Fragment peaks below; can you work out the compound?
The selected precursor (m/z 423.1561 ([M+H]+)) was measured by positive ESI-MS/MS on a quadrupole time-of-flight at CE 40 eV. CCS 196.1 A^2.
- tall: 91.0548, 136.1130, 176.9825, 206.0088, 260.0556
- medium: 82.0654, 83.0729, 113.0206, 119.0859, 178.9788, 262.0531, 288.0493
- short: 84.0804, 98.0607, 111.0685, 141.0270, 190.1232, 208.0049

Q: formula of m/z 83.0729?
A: C5H9N+
Q: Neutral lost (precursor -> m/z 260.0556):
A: C10H13NO
Q: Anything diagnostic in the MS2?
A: 91.0548 = benzyl/tropylium
Q: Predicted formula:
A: C21H24F2N2O3S
Q: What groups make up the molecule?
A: amide; sulfonamide; benzene ring; piperidine; aryl fluoride
Q: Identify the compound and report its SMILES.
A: O=C(NCCCc1ccccc1)C1CCN(S(=O)(=O)c2ccc(F)c(F)c2)CC1
